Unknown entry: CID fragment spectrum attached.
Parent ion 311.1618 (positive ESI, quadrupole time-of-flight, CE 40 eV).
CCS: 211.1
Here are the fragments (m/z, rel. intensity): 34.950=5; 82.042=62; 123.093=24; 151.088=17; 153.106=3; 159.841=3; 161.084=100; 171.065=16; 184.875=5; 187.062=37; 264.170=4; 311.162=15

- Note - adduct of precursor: [M+H]+
- Empirical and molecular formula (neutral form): C16H18N6O
- Deduced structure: Cc1nn(C)c(C)c1CC(=O)Nc1cc(-c2ccncc2)n[nH]1
